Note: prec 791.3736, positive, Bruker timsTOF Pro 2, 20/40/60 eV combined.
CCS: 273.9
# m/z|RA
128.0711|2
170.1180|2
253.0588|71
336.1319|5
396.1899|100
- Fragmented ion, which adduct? [2M+H]+
- Anyone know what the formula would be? C20H24F3N3O2
- Identify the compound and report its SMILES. CCCOC1CCCN(C(=O)c2cnn(-c3cccc(C(F)(F)F)c3)c2C)C1
